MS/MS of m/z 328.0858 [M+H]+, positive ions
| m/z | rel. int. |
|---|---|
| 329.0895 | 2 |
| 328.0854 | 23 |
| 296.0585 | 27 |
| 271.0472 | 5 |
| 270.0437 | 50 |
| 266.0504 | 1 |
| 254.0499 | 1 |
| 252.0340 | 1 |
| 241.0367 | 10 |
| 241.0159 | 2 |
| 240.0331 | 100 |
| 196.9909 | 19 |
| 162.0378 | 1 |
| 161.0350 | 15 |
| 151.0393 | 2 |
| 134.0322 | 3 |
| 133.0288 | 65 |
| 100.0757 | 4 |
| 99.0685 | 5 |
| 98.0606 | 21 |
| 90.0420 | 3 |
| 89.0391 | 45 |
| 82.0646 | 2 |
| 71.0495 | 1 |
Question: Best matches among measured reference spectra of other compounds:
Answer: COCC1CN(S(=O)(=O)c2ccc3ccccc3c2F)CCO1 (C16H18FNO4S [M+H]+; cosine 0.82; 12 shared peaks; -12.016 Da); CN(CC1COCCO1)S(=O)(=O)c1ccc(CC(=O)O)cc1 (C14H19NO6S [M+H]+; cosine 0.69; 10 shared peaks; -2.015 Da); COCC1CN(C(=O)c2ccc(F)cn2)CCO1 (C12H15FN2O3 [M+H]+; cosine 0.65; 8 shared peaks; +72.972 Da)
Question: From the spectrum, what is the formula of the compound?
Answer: C14H17NO6S
Question: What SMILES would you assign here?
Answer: COCC1CN(S(=O)(=O)c2ccc3c(c2)C(=O)OC3)CCO1
Question: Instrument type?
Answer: Bruker timsTOF Pro 2
Question: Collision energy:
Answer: 20/40/60 eV combined
Question: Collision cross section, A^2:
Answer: 168.5
